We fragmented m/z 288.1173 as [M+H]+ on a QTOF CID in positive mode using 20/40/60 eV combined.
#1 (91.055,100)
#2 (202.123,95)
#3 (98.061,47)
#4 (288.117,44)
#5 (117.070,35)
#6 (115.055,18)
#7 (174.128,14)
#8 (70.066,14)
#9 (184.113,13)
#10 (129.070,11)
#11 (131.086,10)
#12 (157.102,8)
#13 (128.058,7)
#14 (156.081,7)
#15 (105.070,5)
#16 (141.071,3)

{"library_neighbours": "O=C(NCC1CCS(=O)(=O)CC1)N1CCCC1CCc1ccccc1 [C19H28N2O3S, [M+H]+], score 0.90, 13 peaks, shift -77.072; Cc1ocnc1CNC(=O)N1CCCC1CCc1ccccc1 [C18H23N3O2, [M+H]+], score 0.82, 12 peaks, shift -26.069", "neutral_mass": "287.1092", "formula": "C15H17N3OS", "rdbe": "9", "smiles": "c1(CCC2CCCN2C(=O)c2cnns2)ccccc1"}
